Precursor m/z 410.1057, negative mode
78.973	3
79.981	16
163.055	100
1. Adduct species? [M-H]-
2. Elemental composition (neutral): C17H22ClN5O3S
3. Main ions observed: 79.981 H2NO2S-
4. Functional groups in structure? sulfonamide, urea, benzene ring, piperidine, pyrazole, aryl chloride
5. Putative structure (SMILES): C1CC(S(N)(=O)=O)CCN1C(=O)NC(c1ccc(Cl)cc1)c1ccn(C)n1
6. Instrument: Bruker timsTOF Pro 2
7. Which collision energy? 40 eV
8. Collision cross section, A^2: 206.9
